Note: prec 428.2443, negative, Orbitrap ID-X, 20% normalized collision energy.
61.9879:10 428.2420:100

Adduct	[M-H]-
Formula	C25H35NO5
Class	Isoindoles and derivatives / Isoindolines
Smiles	CC1CCC2C(C)(C)C(O)CCC2(C)C12Cc1c(O)cc3c(c1O2)CN(CCO)C3=O
Name	Stachybotramide
Reported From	Stachybotrys cylindrospora, Stachybotrys chartarum
